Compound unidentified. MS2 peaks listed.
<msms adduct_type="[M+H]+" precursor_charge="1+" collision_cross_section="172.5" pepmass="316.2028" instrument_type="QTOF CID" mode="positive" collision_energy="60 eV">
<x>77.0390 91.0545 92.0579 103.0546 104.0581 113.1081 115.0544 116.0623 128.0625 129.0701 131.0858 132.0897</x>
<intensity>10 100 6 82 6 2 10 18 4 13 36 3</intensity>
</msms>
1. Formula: C18H25N3O2
2. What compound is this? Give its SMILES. c1(C2(C(=O)N3CCCN(CC(N)=O)CC3)CCC2)ccccc1
